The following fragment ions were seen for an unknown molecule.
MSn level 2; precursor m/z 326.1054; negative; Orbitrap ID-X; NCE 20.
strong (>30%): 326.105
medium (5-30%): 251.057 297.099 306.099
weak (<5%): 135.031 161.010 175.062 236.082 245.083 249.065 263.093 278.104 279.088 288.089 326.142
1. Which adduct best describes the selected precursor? [M-H]-
2. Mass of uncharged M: 327.1132
3. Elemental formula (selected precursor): C16H13FN5O2-
4. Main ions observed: 306.099 C16H12N5O2-; 288.089 C16H10N5O-; 251.057 C13H7N4O2-
5. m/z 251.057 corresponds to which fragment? C13H7N4O2-
6. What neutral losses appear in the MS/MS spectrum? FH (hydrogen fluoride) to 306.099
7. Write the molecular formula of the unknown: C16H14FN5O2
8. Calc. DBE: 12
9. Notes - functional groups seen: amide, benzene ring, pyrazole, pyrimidine, aryl fluoride
10. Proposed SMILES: O=C(c1[nH]nc2c(=O)[nH]cnc12)N(Cc1ccccc1F)C1CC1
